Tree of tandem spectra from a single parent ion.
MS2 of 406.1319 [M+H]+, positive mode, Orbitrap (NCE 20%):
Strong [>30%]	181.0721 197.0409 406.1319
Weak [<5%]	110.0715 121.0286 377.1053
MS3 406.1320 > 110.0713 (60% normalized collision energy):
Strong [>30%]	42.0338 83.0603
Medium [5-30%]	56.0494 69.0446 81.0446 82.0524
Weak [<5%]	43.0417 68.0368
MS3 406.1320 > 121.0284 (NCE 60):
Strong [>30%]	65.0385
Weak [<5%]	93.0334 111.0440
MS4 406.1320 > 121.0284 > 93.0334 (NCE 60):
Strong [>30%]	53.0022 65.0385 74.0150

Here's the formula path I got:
C18H18F2N5O4+ -(C13H10F2N2O4)-> C5H8N3+
C18H18F2N5O4+ -(C11H13F2N5O2)-> C7H5O2+ -(CO)-> C6H5O+
Formula: C18H17F2N5O4
Smiles: Cn1ccnc1C1(CNC(=O)c2ccc(OC3CC3(F)F)cc2)NC(=O)NC1=O
